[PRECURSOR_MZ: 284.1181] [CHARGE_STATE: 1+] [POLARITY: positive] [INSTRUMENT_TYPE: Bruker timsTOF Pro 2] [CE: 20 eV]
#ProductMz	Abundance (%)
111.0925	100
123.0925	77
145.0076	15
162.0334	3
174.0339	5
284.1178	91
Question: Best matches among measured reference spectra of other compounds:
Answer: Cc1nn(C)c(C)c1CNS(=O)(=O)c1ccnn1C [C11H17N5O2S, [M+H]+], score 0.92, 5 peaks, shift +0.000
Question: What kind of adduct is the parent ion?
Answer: [M+H]+
Question: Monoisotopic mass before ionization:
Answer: 283.1103
Question: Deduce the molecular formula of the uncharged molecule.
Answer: C11H17N5O2S
Question: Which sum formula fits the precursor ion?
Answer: C11H18N5O2S+
Question: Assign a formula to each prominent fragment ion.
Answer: 145.0076 C4H5N2O2S+; 123.0925 C7H11N2+; 111.0925 C6H11N2+
Question: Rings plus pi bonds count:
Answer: 6
Question: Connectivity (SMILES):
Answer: N(Cc1c(C)nn(C)c1C)S(=O)(=O)c1cnn(C)c1
